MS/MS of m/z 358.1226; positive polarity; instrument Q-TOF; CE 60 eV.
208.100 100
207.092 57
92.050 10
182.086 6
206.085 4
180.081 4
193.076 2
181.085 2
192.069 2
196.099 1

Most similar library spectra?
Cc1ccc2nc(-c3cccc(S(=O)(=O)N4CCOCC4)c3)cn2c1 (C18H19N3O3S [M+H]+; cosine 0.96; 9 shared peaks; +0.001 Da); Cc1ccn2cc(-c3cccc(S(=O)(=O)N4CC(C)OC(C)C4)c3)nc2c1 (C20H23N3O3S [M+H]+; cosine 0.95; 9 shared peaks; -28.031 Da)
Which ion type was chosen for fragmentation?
[M+H]+
Formula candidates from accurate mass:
C18H19N3O3S (+1.7 ppm), C14H19N3O8 (-5.3 ppm), C11H22ClFN5O3P (+5.7 ppm), C12H19ClF3N5O2 (-7.3 ppm), C15H29Cl2NS2 (+9.7 ppm); 86 CHNOPSFCl formulas within 10 ppm
Chemical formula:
C18H19N3O3S
What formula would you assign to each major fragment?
207.092 C14H11N2+
Substructures:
sulfonamide; benzene ring; pyridine; morpholine; imidazole
Identify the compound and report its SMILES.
Cc1ccn2cc(-c3ccc(S(=O)(=O)N4CCOCC4)cc3)nc2c1
